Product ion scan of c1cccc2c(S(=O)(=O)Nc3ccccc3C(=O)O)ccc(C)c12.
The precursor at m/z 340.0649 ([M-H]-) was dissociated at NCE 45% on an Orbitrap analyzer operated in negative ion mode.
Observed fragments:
      m/z       int       ion
 232.1133      1.00
 296.0756      0.53 C17H14NO2S-
 230.0977      0.50
  92.0504      0.16    C6H6N-
  91.0426      0.11    C6H5N-
 157.0658      0.06
 135.0326      0.05  C7H5NO2-
 155.0047      0.05 C6H5NO2S-
 294.0602      0.04 C17H12NO2S-
 340.0660      0.03 C18H14NO4S-
 136.0403      0.02  C7H6NO2-
